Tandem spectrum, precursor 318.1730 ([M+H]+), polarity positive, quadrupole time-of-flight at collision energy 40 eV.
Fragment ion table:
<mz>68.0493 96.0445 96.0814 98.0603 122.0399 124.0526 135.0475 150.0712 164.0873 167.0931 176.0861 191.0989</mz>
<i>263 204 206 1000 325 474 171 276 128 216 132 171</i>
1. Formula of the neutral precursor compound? C16H20FN5O
2. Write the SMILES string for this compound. Cc1c(C(=O)N2CCN(c3cccc(F)c3)CC2C)nnn1C
